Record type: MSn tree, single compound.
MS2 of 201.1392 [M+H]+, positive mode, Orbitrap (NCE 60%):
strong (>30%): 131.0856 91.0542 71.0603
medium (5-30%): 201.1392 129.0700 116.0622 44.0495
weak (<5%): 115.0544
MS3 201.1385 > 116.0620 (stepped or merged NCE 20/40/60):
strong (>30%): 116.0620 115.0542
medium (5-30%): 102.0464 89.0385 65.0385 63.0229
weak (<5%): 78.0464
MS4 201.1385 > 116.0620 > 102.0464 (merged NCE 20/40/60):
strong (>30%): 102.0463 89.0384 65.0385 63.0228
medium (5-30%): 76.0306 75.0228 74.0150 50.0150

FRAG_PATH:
C13H17N2+ -(C4H9N2)-> C9H8+ -(CH2)-> C8H6+
formula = C13H16N2
class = Benzenoids / Tetralins
name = Lopac-T-4264
smiles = c1ccc2c(c1)CCCC2C1=NCCN1
